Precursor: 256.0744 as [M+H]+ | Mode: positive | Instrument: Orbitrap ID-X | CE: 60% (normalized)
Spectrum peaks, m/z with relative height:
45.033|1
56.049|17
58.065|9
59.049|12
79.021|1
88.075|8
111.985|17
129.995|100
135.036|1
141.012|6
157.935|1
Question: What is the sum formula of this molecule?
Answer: C10H13N3O3S
Question: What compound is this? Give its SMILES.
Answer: COCCN1CN(C(=O)c2cscn2)CC1=O
